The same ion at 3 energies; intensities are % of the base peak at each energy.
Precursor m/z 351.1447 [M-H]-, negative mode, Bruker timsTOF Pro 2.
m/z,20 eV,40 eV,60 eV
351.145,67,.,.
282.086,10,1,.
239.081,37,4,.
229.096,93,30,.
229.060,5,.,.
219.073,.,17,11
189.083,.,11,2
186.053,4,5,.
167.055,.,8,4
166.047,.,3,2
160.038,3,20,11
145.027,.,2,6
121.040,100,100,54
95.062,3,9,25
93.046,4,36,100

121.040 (C6H5N2O-) rules the low-energy spectrum, and 93.046 (C5H5N2-) rules the high-energy one.
1. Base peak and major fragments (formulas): 239.081 C12H10F3N2-, 229.096 C11H12F3N2-, 219.073 C12H9F2N2-, 189.083 C11H10FN2-, 160.038 C7H5F3N-, 121.040 C6H5N2O-, 95.062 C5H7N2-, 93.046 C5H5N2-
2. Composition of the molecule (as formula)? C17H19F3N4O
3. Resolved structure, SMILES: Cc1cc(CC(=O)N2CCN(c3ccc(C(F)(F)F)cc3)CC2)n[nH]1
